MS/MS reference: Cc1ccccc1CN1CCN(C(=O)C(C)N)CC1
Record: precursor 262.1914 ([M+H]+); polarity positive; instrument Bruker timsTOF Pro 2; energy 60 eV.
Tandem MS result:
tall, over 30%: 105.070 [C8H9+] / 103.054 [C8H7+] / 79.054 [C6H7+] / 77.039 [C6H5+] | short, up to 5%: 102.046 [C8H6+]
CCS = 163.6
